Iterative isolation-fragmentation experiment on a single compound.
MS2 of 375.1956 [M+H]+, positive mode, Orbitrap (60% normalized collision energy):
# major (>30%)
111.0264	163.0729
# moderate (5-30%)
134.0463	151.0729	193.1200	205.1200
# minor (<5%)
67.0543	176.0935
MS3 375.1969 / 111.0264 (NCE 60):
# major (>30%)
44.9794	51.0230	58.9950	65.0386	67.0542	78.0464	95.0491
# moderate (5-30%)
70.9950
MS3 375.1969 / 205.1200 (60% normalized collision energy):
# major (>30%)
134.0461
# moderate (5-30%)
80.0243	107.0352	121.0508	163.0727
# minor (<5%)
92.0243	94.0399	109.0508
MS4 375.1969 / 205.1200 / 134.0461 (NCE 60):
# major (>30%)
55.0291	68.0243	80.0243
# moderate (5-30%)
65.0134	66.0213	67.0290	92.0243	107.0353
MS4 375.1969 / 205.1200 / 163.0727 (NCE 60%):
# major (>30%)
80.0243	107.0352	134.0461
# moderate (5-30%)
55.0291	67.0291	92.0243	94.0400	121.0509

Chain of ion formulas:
C18H27N6OS+, minus C12H20N6O gives C6H7S+
C18H27N6OS+, minus C9H14OS gives C9H13N6+, minus C3H6 gives C6H7N6+
FORMULA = C18H26N6OS
NAME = GV-58
SMILES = CCCn1cnc2c(NCc3ccc(C)s3)nc(NC(CC)CO)nc21
